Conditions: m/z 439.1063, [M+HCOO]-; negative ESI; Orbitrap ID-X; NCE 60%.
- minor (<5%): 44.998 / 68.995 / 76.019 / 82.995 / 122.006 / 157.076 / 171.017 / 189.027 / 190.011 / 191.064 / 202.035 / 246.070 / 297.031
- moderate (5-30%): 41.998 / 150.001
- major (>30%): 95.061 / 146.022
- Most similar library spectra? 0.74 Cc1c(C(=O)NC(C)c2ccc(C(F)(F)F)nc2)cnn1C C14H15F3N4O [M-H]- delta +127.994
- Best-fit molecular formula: C18H17F3N4OS
- What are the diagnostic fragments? 41.998 = cyanate
- Hydrogen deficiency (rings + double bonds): 11
- Proposed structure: n1(C(CNC(=O)c2ccc(C(F)(F)F)nc2)c2ccsc2)nc(C)cc1C
